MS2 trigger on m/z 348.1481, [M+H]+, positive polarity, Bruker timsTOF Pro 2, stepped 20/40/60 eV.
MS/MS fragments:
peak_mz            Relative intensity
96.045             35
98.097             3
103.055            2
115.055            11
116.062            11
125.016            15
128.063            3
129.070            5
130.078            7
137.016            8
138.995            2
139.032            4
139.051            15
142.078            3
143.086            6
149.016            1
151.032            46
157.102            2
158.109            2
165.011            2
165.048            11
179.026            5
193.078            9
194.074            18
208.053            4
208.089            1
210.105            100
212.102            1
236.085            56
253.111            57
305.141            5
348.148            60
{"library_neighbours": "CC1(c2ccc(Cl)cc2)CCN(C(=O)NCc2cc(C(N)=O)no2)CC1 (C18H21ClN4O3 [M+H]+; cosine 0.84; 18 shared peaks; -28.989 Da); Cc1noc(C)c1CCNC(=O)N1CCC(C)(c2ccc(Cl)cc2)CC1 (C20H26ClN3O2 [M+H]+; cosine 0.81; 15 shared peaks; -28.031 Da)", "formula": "C18H22ClN3O2", "fragments": "253.111 C13H18ClN2O+, 236.085 C13H15ClNO+, 210.105 C12H17ClN+, 151.032 C9H8Cl+, 96.045 C5H6NO+", "diagnostic_ions": "125.016 = chlorobenzyl", "smiles": "Cc1ocnc1CNC(=O)N1CCC(C)(c2ccc(Cl)cc2)CC1", "name": "4-(4-chlorophenyl)-4-methyl-N-[(5-methyl-1,3-oxazol-4-yl)methyl]piperidine-1-carboxamide"}
